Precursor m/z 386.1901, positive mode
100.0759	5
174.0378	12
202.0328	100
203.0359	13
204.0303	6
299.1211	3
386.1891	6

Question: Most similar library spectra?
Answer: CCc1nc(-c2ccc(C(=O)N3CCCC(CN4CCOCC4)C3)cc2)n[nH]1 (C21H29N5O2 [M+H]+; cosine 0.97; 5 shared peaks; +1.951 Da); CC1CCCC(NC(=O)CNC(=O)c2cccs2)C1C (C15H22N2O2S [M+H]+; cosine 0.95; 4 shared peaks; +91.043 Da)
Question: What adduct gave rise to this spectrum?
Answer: [M+H]+
Question: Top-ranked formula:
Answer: C21H27N3O2S
Question: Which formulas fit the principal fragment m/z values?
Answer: 299.1211 C17H19N2OS+; 202.0328 C11H8NOS+; 174.0378 C10H8NS+; 100.0759 C5H10NO+
Question: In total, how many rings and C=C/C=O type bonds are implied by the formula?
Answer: 10
Question: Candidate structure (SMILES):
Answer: Cc1nc(-c2cccc(C(=O)N3CCCC(CN4CCOCC4)C3)c2)cs1
Question: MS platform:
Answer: Bruker timsTOF Pro 2
Question: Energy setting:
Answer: 40 eV
Question: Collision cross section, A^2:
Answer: 195.4
